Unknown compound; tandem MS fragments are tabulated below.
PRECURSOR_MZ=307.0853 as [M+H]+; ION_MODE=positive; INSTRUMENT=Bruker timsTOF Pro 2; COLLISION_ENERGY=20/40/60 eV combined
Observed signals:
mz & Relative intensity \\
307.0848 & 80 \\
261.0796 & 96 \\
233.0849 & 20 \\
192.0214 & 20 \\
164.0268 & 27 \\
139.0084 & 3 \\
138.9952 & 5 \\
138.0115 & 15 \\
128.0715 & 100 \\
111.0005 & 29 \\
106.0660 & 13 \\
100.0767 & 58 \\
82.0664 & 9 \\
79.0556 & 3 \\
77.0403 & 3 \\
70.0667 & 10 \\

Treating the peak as [M+H]+ leaves a neutral of 307.0853 - 1.0073 = 306.0780 Da.
Exam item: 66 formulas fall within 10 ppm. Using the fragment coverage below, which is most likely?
C15H15ClN2O3 +3.0 ppm, 100%
C14H15N2O4P +3.5 ppm, 99%
C13H11FN4O4 +5.2 ppm, 100%
No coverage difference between C15H15ClN2O3 and C13H11FN4O4 was observed; formula = C15H15ClN2O3 (+3.0 ppm, RDBE 9).
Identify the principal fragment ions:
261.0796 C14H14ClN2O+, loss of formic acid (or H2O + CO) (CH2O2)
233.0849 C13H14ClN2+, loss of C2H2O3
192.0214 C10H7ClNO+, loss of C5H9NO2
164.0268 C9H7ClN+, loss of C6H9NO3
128.0715 C6H10NO2+, loss of C9H6ClNO
111.0005 C6H4Cl+, loss of C9H12N2O3
100.0767 C5H10NO+, loss of C10H6ClNO2
Matched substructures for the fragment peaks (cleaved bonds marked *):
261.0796 *C1CCCN1Cc1cc(-c2ccc(Cl)cc2)no1
192.0214 *Cc1cc(-c2ccc(Cl)cc2)no1
128.0715 *CN1CCCC1C(=O)O
111.0005 *c1ccc(Cl)cc1
Conclusion: 1-{[3-(4-chlorophenyl)-1,2-oxazol-5-yl]methyl}pyrrolidine-2-carboxylic acid, C15H15ClN2O3, O=C(O)C1CCCN1Cc1cc(-c2ccc(Cl)cc2)no1.
